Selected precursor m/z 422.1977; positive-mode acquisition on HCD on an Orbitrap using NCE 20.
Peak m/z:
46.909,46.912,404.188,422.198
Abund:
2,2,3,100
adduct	[M+H]+
formula	C26H23N5O
name	Linsitinib
smiles	Nc1nccn2c(C3CC(C)(O)C3)nc(-c3ccc4ccc(-c5ccccc5)nc4c3)c12
